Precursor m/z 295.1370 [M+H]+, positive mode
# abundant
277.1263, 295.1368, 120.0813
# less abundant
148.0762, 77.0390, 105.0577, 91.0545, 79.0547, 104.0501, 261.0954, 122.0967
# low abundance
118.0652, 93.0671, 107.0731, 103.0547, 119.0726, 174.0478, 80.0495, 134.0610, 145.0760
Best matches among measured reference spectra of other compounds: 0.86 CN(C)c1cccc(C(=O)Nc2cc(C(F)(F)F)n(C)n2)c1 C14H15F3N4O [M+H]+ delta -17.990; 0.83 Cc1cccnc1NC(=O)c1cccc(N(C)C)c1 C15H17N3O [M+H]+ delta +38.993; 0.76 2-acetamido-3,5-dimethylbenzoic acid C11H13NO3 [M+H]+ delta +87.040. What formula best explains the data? C14H16F2N4O. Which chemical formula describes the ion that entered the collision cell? C14H17F2N4O+. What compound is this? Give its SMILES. FC(F)Cn1ccc(NC(=O)c2cccc(N(C)C)c2)n1. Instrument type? Bruker timsTOF Pro 2. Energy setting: stepped 20/40/60 eV. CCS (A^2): 169.0.
